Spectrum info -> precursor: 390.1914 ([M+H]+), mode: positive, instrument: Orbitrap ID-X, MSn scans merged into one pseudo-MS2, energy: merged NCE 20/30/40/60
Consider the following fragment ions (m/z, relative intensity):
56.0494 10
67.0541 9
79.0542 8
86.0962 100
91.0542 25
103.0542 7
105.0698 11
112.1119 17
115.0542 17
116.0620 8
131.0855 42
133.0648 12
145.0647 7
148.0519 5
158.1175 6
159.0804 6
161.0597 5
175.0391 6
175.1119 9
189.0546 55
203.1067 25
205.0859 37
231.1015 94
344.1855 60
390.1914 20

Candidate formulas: C21H27NO6 (+0.7 ppm), C18H28FNO7 (-2.2 ppm), C16H28ClN5O4 (+2.9 ppm), C13H30F2N5O2PS (+3.9 ppm), C14H24FN7O5 (+4.7 ppm); 36 CHNOPSFCl formulas within 5 ppm
Molecular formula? C21H27NO6
Molecule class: Organic acids and derivatives > Carboxylic acids and derivatives
SMILES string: CCCc1cc(=O)oc2cc(OC(C)C(=O)NC(CC(C)C)C(=O)O)ccc12
